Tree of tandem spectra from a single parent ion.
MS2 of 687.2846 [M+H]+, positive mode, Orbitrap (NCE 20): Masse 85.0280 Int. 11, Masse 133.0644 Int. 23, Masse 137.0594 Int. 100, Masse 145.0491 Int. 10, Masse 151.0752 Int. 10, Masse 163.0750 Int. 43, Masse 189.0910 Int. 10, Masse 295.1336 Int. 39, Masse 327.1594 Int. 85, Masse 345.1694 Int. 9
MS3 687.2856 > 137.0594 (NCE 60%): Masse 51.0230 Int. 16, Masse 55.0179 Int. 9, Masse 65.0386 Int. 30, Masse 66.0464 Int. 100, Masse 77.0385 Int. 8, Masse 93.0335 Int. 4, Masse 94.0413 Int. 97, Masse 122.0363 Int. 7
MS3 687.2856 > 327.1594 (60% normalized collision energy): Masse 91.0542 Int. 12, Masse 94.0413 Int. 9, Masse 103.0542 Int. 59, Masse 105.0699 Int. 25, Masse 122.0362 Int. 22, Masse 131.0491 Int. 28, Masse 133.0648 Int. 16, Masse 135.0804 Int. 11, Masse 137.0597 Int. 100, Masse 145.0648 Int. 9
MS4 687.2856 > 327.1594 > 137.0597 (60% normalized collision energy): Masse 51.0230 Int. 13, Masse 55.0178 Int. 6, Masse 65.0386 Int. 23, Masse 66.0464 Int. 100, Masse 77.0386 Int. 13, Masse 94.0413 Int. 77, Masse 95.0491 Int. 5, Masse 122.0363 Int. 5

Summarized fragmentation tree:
C32H47O16+ -(C24H38O14)-> C8H9O2+
C32H47O16+ -(C12H24O12)-> C20H23O4+ -(C12H14O2)-> C8H9O2+
From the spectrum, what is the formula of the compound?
C32H46O16
How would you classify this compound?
Lignans, neolignans and related compounds / Lignan glycosides
Structural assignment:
COc1cc(CC(COC2OC(CO)C(O)C(O)C2O)C(COC2OC(CO)C(O)C(O)C2O)Cc2ccc(O)c(OC)c2)ccc1O
What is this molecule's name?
Secoisolariciresinol diglucoside
